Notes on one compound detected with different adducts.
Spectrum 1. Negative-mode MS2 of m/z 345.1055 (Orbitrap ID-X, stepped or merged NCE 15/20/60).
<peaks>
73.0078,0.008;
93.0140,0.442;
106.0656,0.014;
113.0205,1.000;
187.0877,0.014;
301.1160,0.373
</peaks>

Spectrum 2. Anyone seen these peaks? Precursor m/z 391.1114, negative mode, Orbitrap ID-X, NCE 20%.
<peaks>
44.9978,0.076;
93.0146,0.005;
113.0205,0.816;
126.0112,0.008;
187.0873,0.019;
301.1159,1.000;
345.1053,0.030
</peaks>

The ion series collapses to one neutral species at 346.1128 from 345.1055 as [M-H]-, 346.1132 from 391.1114 as [M+HCOO]-.
MolecularFormula: C18H16F2N2O3. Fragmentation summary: from the [M-H]- precursor, 301.1160 C17H15F2N2O-; 113.0205 C6H3F2-; 93.0140 C6H2F-. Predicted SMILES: Cc1ccc(N2CC(CNC(=O)c3c(F)cccc3F)OC2=O)cc1.
